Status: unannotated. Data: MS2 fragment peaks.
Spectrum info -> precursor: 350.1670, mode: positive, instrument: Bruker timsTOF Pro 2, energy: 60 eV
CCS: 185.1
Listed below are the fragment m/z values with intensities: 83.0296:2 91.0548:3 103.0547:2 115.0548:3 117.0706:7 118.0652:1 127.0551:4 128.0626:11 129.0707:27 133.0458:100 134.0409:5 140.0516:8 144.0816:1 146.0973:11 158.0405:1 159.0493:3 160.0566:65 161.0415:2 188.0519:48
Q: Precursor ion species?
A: [M+H]+
Q: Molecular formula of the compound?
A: C21H20FN3O
Q: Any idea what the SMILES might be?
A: NC1CN(C(=O)c2c[nH]cc2-c2ccc(F)cc2)CC1c1ccccc1
